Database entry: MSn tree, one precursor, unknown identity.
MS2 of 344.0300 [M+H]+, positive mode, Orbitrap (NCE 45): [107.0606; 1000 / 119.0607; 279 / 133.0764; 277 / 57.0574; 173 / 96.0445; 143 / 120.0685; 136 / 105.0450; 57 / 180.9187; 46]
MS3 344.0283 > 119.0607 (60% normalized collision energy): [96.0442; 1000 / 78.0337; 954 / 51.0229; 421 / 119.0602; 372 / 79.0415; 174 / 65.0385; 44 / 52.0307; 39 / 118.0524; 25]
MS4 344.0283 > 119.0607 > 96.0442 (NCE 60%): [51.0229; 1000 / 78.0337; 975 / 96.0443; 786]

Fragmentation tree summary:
C13H15ClN3O2S2+ -(C6H8ClNO2S2)-> C7H7N2+
1. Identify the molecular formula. C13H14ClN3O2S2
2. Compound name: 5-chloro-N-methyl-N-[1-(pyridin-2-yl)azetidin-3-yl]thiophene-2-sulfonamide
3. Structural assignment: CN(C1CN(c2ccccn2)C1)S(=O)(=O)c1ccc(Cl)s1
